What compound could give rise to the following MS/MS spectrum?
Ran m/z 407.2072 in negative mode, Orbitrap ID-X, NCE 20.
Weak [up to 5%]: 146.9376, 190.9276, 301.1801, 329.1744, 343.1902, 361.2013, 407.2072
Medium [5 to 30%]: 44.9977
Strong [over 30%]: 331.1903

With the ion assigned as [M+HCOO]-, the free molecule has mass 407.2072 - 44.9982 = 362.2090.
The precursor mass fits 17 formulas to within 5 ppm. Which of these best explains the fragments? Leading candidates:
C11H28F2N6O5 +0.2 ppm, 98%
C19H32F2O2S -0.3 ppm, 98%
C21H30O5 -0.9 ppm, 98%
C16H30F4O4 +2.7 ppm, 98%
C22H26N4O -4.6 ppm, 98%
Rather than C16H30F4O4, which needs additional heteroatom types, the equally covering C21H30O5 is selected (-0.9 ppm, RDBE 7).
Product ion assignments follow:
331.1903 C20H27O4-, loss of C2H4O3
329.1744 C20H25O4-, loss of C2H6O3
Which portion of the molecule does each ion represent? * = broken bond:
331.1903 *C(=O)C1(O)CCC2C3CCC4=CC(=O)CCC4(C)C3C(O)CC21C
329.1744 *C(=O)C1(O)CCC2C3CCC4=CC(=O)CCC4(C)C3C(O)CC21C
The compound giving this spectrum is hydrocortisone, C21H30O5, SMILES CC12CCC(=O)C=C1CCC1C2C(O)CC2(C)C1CCC2(O)C(=O)CO.
Natural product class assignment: Terpenoids / Steroids
